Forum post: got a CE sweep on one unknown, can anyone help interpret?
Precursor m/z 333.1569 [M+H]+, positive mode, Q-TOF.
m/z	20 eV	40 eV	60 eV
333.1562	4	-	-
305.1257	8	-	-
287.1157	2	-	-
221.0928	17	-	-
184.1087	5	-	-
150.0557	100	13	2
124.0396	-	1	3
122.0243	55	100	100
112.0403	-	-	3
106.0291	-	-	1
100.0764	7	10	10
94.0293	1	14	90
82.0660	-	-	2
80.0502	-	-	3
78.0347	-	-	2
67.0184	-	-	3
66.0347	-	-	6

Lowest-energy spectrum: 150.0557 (C8H8NO2+) on top. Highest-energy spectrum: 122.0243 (C6H4NO2+) on top.
What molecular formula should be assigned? C16H20N4O4. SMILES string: CCOc1ncccc1C(=O)N1CCOC(C)C1c1nc(C)no1. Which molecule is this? (2R,3S)-4-(2-ethoxypyridine-3-carbonyl)-2-methyl-3-(3-methyl-1,2,4-oxadiazol-5-yl)morpholine.
